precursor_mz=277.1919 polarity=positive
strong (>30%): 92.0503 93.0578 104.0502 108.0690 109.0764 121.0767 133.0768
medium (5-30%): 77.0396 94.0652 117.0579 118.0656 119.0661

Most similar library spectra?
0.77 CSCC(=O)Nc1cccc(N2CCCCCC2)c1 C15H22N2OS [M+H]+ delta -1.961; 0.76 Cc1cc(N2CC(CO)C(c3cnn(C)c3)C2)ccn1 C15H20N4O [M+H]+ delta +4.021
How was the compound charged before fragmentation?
[M+H]+
State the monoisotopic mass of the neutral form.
276.1838
Formula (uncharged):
C16H24N2O2
DBE:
6
What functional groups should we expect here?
amide; methoxy; aniline nitrogen; benzene ring
Candidate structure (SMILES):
COCCC(=O)Nc1cccc(N2CCCCCC2)c1
MS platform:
Bruker timsTOF Pro 2
Collision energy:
60 eV
Collision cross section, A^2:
172.5
